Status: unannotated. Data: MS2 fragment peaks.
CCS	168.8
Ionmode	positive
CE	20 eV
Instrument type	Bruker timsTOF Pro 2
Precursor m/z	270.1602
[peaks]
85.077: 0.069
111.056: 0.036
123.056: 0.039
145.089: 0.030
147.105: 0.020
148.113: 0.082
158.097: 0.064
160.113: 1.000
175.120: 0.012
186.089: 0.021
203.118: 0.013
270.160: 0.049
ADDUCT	[M+H]+
FORMULA	C16H19N3O
GROUPS	aniline nitrogen; benzene ring
SMILES	c1cc2c(c(NCc3nc(C4CC4)no3)c1)CCCC2
